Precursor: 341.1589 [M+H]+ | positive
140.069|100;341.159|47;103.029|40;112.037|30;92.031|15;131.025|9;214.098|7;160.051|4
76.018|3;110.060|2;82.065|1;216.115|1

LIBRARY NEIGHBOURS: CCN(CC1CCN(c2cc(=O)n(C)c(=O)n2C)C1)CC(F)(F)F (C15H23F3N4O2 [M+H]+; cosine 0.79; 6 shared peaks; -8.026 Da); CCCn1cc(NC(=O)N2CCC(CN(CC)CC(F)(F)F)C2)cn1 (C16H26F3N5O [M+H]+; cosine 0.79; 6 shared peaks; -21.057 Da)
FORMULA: C16H19F3N4O
PRECURSOR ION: C16H20F3N4O+
FRAGMENTS: 140.069 C5H9F3N+, 112.037 C3H5F3N+, 103.029 C6H3N2+
SMILES: C1CN(C(=O)c2ccc(C#N)cn2)CC1CN(CC)CC(F)(F)F
NAME: 6-(3-{[ethyl(2,2,2-trifluoroethyl)amino]methyl}pyrrolidine-1-carbonyl)pyridine-3-carbonitrile
INSTRUMENT: Bruker timsTOF Pro 2
COLLISION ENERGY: stepped 20/40/60 eV
CCS: 174.2
